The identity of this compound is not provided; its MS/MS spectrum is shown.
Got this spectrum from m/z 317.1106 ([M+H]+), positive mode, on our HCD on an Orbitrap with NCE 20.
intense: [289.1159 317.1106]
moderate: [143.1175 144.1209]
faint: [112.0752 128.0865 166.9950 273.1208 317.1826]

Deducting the [M+H]+ adduct from the precursor gives 317.1106 - 1.0073 = 316.1033 Da.
33 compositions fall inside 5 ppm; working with C14H15F3N2O3 (-0.5 ppm; RDBE 7).
Product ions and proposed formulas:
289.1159 C13H16F3N2O2+, loss of carbon monoxide (CO)
273.1208 C13H16F3N2O+, loss of carbon dioxide (CO2)
112.0752 C6H10NO+, loss of C8H6F3NO2
Final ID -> CC1(C)C(C(F)(F)F)CCN1C(=O)c1ccnc(C(=O)O)c1 | C14H15F3N2O3
